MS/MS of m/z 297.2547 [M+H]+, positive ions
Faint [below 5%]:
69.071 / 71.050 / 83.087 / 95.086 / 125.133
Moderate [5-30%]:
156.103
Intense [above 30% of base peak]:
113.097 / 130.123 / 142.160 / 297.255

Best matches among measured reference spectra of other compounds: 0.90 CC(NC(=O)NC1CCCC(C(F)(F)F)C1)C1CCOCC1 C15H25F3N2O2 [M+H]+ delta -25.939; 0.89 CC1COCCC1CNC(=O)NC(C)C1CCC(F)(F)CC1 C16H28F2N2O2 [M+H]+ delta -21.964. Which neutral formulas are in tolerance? C17H32N2O2 (+3.5 ppm), C12H30F2N6 (-8.7 ppm), C10H29FN8O (+8.7 ppm). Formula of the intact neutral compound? C17H32N2O2. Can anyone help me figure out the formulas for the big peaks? 156.103 C8H14NO2+, 142.160 C9H20N+, 130.123 C7H16NO+, 125.133 C9H17+, 113.097 C7H13O+, 95.086 C7H11+, 83.087 C6H11+. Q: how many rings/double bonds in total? 3. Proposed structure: CC1CC(C)CC(CNC(=O)NCC2CCOCC2C)C1. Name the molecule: 3-[(3,5-dimethylcyclohexyl)methyl]-1-[(3-methyloxan-4-yl)methyl]urea. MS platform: Bruker timsTOF Pro 2. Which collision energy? 20 eV. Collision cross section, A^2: 178.9.
